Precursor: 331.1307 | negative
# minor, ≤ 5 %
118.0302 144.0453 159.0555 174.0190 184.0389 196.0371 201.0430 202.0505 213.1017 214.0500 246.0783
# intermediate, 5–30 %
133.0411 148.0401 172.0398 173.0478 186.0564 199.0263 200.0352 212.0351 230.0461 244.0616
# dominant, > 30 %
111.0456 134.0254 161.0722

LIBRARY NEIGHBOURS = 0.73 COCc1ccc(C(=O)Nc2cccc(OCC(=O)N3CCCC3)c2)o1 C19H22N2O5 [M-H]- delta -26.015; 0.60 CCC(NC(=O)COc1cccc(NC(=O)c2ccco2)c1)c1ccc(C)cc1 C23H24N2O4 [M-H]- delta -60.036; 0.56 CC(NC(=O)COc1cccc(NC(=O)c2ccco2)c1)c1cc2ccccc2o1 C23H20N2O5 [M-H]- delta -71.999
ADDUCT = [M-H]-
FORMULA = C17H20N2O5
FRAGMENTS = 244.0616 C13H10NO4-; 212.0351 C12H6NO3-; 200.0352 C11H6NO3-; 172.0398 C10H6NO2-; 161.0722 C9H9N2O-; 134.0254 C7H4NO2-; 133.0411 C7H5N2O-; 111.0456 C6H7O2-
GROUPS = amide, methoxy, benzene ring, furan
SMILES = CCNC(=O)COc1cccc(NC(=O)c2ccc(COC)o2)c1
INSTRUMENT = Bruker timsTOF Pro 2
COLLISION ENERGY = 40 eV
CCS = 184.0
